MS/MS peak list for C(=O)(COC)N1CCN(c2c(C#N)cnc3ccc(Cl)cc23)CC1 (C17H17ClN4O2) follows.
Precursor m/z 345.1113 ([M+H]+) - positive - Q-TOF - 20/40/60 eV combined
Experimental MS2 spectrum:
    142.087,19.6% [C7H12NO2+]
    202.031,5.2%
    203.037,12.7% [C11H8ClN2+]
    204.034,4.1% [C10H7ClN3+]
    216.033,8.9% [C11H7ClN3+]
    230.049,18.5% [C12H9ClN3+]
    285.092,9.6% [C15H14ClN4+]
    345.112,100.0% [C17H18ClN4O2+]
